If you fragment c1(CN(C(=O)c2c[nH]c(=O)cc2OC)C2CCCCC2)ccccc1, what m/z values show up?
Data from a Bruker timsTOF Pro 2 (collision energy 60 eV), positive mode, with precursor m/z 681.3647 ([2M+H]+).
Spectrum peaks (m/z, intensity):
91.055: 33%
152.035: 22%
154.050: 3%
188.144: 4%
190.160: 3%
216.103: 4%
259.109: 71%
341.187: 100%
